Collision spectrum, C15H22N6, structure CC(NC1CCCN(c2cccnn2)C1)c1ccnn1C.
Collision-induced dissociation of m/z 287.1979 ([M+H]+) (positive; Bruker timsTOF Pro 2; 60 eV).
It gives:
109.0765; 100 C6H9N2+ | 134.0721; 81 C7H8N3+ | 108.0568; 62 C5H6N3+ | 162.1033; 61 C9H12N3+ | 120.0565; 49 C6H6N3+
81.0463; 31 C4H5N2+ | 82.0656; 18 C5H8N+ | 107.0612; 17 C6H7N2+ | 94.0530; 15 C5H6N2+ | 80.0499; 13 C5H6N+
83.0616; 13 C4H7N2+ | 133.0660; 11 C7H7N3+
CCS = 164.0
